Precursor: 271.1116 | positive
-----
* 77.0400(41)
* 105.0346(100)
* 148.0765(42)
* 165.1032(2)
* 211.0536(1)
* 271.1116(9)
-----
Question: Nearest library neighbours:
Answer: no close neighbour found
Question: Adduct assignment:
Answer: [M+H]+
Question: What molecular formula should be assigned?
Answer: C12H18N2O3S
Question: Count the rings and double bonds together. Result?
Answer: 5
Question: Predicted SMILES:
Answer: CC(C)S(=O)(=O)NCCNC(=O)c1ccccc1
Question: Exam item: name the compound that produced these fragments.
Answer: N-[2-(propane-2-sulfonamido)ethyl]benzamide
Question: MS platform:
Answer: Bruker timsTOF Pro 2
Question: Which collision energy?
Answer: stepped 20/40/60 eV
Question: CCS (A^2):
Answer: 159.6
